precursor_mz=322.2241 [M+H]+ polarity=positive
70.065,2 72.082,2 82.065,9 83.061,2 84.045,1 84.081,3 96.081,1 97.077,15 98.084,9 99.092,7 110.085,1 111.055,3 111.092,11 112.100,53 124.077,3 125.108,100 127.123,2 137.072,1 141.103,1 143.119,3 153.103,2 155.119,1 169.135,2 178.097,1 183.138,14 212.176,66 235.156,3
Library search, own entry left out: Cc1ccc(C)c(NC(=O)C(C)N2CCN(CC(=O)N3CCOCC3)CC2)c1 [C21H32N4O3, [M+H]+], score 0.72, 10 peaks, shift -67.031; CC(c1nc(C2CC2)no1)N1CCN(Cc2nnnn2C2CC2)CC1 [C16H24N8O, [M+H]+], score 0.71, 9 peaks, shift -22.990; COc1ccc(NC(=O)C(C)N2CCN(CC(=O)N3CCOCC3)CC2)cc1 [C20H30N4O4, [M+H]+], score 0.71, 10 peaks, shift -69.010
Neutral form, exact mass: 321.2165
What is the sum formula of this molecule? C16H27N5O2
MS2 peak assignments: 212.176 C11H22N3O+, 125.108 C7H13N2+, 112.100 C6H12N2+, 111.092 C6H11N2+, 99.092 C5H11N2+, 98.084 C5H10N2+, 97.077 C5H9N2+, 82.065 C5H8N+
Enter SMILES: C1CN(C(C)c2nc(C)cc(O)n2)CCN1CC(=O)NC(C)C
MS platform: Bruker timsTOF Pro 2
Energy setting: 40 eV
CCS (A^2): 180.4
